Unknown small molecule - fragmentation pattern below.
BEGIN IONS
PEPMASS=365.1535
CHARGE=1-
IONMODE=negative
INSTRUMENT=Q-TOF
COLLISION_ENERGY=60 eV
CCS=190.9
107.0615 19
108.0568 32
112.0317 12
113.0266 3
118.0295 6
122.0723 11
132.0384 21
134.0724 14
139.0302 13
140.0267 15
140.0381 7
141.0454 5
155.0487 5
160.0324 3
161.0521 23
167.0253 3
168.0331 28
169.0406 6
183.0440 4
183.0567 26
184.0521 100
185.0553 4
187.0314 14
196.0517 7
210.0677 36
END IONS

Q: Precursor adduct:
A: [M-H]-
Q: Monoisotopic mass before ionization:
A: 366.1604
Q: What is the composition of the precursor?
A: C19H18FN6O-
Q: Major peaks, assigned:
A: 210.0677 C12H8N3O-, 184.0521 C10H6N3O-, 183.0567 C11H7N2O-, 161.0521 C9H6FN2-, 108.0568 C5H6N3-
Q: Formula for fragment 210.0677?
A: C12H8N3O-
Q: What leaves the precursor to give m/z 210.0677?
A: C7H10FN3
Q: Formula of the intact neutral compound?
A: C19H19FN6O
Q: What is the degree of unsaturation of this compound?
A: 13
Q: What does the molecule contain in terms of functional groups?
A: amide, aniline nitrogen, benzene ring, piperazine, pyrazole, pyrimidine, aryl fluoride
Q: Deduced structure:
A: Cc1nccc(N2CCN(C(=O)c3c[nH]nc3-c3ccccc3F)CC2)n1
Q: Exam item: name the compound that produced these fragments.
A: 4-{4-[3-(2-fluorophenyl)-1H-pyrazole-4-carbonyl]piperazin-1-yl}-2-methylpyrimidine
